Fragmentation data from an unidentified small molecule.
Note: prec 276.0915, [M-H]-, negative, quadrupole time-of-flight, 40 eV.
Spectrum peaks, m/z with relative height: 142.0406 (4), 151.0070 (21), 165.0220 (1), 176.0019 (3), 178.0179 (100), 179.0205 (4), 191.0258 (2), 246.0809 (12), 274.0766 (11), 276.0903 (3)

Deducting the [M-H]- adduct from the precursor gives 276.0915 + 1.0073 = 277.0988 Da.
Accurate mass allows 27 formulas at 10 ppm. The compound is C14H16ClN3O (+2.1 ppm, 8 rings plus double bonds).
Proposed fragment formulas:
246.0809 C13H13ClN3-, loss of formaldehyde (CH2O)
178.0179 C8H5ClN3-, loss of C6H10O
176.0019 C8H3ClN3-, loss of C6H12O
142.0406 C8H4N3-, loss of C6H11ClO
Substructures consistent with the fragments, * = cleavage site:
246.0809 *C1(CCNc2ncnc3cc(Cl)ccc23)CC1
178.0179 *Nc1ncnc2cc(Cl)ccc12
176.0019 *Nc1ncnc2cc(Cl)ccc12
142.0406 *Nc1ncnc2cc(*)ccc12
Structure: OCC1(CCNc2ncnc3cc(Cl)ccc23)CC1 (C14H16ClN3O).
